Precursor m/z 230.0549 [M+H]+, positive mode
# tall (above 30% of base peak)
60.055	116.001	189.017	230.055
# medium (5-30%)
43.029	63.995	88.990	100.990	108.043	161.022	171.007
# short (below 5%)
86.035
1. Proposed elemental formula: C6H8ClN7O
2. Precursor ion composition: C6H9ClN7O+
3. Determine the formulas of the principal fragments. 171.007 C5H4ClN4O+, 108.043 C4H4N4+, 86.035 C2H4N3O+, 60.055 CH6N3+, 43.029 CH3N2+
4. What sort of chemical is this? Organoheterocyclic compounds > Diazines > Pyrazines
5. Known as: Amiloride
6. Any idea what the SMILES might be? c1(C(=O)N=C(N)N)nc(Cl)c(N)nc1N
7. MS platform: Orbitrap ID-X
8. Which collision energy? merged NCE 20/30/60
